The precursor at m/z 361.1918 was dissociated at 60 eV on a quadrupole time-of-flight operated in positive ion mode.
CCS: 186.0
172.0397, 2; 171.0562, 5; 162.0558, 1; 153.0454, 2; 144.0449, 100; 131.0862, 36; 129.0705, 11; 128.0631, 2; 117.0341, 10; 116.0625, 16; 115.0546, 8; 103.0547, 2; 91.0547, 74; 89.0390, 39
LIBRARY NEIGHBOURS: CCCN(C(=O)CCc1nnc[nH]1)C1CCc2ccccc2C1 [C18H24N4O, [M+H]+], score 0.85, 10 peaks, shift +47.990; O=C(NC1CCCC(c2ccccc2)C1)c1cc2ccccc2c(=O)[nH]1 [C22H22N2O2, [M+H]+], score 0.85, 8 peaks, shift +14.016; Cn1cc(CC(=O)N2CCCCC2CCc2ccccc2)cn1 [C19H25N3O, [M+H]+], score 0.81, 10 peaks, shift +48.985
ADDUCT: [M+H]+
CANDIDATE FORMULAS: C16H29F4O2P (+1.1 ppm), C23H24N2O2 (+2.1 ppm), C14H30ClFN2O5 (+5.0 ppm), C16H29FN4S2 (+7.7 ppm), C17H29ClN2O4 (+8.2 ppm); 58 CHNOPSFCl formulas within 10 ppm
FORMULA: C23H24N2O2
NAME: 1-oxo-N-propyl-N-(1,2,3,4-tetrahydronaphthalen-2-yl)-1,2-dihydroisoquinoline-3-carboxamide
SMILES: CCCN(C(=O)c1cc2ccccc2c(=O)[nH]1)C1CCc2ccccc2C1
